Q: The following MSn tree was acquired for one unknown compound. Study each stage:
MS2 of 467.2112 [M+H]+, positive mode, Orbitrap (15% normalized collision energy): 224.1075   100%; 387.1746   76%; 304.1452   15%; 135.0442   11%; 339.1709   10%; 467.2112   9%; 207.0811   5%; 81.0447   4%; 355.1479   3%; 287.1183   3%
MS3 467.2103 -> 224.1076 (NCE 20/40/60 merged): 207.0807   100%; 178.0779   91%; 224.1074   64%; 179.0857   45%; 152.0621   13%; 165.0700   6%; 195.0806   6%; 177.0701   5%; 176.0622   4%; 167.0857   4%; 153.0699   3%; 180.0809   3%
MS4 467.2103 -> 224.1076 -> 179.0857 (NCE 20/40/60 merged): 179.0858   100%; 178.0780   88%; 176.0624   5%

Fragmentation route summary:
C25H31N4O3S+ -(C10H17N3O2S)-> C15H14NO+ -(CH3NO)-> C14H11+
Q: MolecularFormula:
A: C25H30N4O3S
Q: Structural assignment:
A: COC(=O)C(CCSC)NC(=O)c1ccc(CNCc2cnc[nH]2)cc1-c1ccccc1C
